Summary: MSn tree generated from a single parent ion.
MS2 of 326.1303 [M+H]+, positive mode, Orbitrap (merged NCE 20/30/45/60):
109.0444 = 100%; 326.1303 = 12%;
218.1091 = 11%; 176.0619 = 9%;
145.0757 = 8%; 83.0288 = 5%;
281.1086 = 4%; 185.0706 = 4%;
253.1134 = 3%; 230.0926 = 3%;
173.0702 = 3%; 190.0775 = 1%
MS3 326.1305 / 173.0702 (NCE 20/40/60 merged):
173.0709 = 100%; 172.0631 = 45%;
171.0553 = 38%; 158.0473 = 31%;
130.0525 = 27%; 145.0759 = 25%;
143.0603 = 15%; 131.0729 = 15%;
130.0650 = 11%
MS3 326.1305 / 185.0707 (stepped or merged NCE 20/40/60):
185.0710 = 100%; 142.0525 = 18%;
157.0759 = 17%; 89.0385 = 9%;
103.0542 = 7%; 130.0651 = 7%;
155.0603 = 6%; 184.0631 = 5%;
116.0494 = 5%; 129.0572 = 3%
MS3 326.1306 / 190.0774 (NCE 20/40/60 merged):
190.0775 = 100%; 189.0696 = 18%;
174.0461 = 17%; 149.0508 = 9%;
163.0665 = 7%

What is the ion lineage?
C18H17FN3O2+, minus C8H8FNO gives C10H9N2O+
C18H17FN3O2+, minus C7H8FNO gives C11H9N2O+
1. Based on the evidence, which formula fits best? C18H16FN3O2
2. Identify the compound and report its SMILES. Cc1cc2cc(NC(=O)C(=O)NCc3ccc(F)cc3)ccc2[nH]1
